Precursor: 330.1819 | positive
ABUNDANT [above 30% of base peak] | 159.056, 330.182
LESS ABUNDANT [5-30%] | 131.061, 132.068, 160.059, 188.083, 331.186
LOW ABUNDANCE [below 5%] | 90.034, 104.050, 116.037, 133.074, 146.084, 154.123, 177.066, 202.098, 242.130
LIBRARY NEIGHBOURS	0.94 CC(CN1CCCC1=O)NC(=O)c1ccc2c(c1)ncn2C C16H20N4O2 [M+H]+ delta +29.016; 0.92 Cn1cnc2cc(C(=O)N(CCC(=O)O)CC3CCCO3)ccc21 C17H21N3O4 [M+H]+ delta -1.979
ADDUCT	[M+H]+
FORMULA	C18H23N3O3
FRAGMENTS	188.083 C10H10N3O+, 159.056 C9H7N2O+, 131.061 C8H7N2+
SMILES	Cn1cnc2cc(C(=O)N3CCCC(C(C)(C)C(=O)O)C3)ccc21
INSTRUMENT	Bruker timsTOF Pro 2
COLLISION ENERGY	stepped 20/40/60 eV
CCS	179.2
